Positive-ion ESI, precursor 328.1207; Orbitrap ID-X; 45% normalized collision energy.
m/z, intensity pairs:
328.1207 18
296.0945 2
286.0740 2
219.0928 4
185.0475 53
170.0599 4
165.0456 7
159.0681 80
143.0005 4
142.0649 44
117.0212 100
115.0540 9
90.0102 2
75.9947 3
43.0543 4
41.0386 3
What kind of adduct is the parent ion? [M+H]+. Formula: C18H18ClN3O. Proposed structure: CCCc1nn(C)c(C(=O)Nc2ccc3ccccc3c2)c1Cl.
